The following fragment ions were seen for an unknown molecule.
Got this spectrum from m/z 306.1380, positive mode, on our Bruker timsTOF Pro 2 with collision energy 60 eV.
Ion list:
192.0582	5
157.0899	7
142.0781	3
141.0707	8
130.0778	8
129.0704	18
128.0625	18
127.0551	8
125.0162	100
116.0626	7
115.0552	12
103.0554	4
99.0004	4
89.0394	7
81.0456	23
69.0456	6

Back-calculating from [M+H]+, 306.1380 - 1.0073 yields a neutral mass of 305.1307 Da.
Elemental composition C16H20ClN3O (+4.0 ppm, RDBE 8), picked from 27 formulas within 10 ppm.
Given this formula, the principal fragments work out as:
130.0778 C10H10+, loss of C6H11ClN3O
129.0704 C10H9+, loss of C6H12ClN3O
128.0625 C10H8+, loss of C6H13ClN3O
127.0551 C10H7+, loss of C6H14ClN3O
125.0162 C7H6Cl+, loss of C9H15N3O; chlorobenzyl
115.0552 C9H7+, loss of C7H14ClN3O
81.0456 C4H5N2+, loss of C12H16ClNO
Fragment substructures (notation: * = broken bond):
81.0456 *Cc1ncc[nH]1
Taken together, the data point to Clc1ccccc1C1(CNCc2ncc[nH]2)CCOCC1 (C16H20ClN3O).
